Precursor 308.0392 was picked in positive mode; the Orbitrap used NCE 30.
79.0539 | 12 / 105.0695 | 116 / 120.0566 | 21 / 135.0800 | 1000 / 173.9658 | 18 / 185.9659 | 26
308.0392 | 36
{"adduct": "[M+H]+", "formula": "C13H14BrN3O", "smiles": "c1c(CCNc2ncc(Br)cn2)cccc1OC"}
